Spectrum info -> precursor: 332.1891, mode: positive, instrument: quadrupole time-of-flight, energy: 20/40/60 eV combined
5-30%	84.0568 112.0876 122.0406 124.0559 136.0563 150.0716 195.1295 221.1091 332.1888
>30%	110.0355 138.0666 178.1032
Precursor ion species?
[M+H]+
Neutral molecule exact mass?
331.1808
Give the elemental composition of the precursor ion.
C17H23FN5O+
Write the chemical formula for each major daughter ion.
221.1091 C12H14FN2O+, 195.1295 C11H16FN2+, 178.1032 C11H13FN+, 150.0716 C9H9FN+, 138.0666 C6H8N3O+, 122.0406 C7H5FN+, 112.0876 C5H10N3+, 110.0355 C4H4N3O+
Determine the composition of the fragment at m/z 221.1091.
C12H14FN2O+
Determine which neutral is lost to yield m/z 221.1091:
C5H9N3
Predicted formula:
C17H22FN5O
Name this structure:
3-(1-ethyl-1H-pyrazol-5-yl)-1-[1-(2-fluorophenyl)piperidin-3-yl]urea
Q: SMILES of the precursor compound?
CCn1nccc1NC(=O)NC1CCCN(c2ccccc2F)C1
